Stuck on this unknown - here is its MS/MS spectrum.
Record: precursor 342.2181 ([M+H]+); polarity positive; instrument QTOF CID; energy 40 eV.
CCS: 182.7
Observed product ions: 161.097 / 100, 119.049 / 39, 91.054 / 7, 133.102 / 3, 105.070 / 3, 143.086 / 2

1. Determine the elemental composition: C20H27N3O2
2. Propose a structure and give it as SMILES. Cn1cc(C2OCCCC2NCc2cccc3c2OC(C)(C)C3)cn1
3. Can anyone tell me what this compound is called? (2R,3S)-N-[(2,2-dimethyl-2,3-dihydro-1-benzofuran-7-yl)methyl]-2-(1-methyl-1H-pyrazol-4-yl)oxan-3-amine
